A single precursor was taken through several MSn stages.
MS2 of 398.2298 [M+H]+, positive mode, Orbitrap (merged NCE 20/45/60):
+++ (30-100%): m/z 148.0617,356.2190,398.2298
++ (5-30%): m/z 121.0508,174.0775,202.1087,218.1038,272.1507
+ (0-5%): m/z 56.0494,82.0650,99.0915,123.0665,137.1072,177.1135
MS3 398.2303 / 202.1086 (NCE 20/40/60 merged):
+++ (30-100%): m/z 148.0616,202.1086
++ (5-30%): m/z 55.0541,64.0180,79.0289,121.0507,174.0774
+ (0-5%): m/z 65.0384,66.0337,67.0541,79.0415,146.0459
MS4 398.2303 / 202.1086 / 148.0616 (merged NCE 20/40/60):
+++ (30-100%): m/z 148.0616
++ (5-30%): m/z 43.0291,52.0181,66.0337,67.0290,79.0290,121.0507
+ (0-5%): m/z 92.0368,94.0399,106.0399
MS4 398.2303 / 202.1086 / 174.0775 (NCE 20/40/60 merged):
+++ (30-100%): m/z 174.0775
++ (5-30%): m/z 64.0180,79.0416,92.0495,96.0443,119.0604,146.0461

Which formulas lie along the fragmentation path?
C20H28N7O2+, minus C10H16N2O2 gives C10H12N5+, minus C4H6 gives C6H6N5+
C20H28N7O2+, minus C10H16N2O2 gives C10H12N5+, minus C2H4 gives C8H8N5+
{"formula": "C20H27N7O2", "smiles": "CC(=O)N1CCN(CC#CCOC2CCN(c3ccc4nncn4n3)CC2)CC1", "name": "1-(4-{4-[(1-{[1,2,4]triazolo[4,3-b]pyridazin-6-yl}piperidin-4-yl)oxy]but-2-yn-1-yl}piperazin-1-yl)ethan-1-one"}
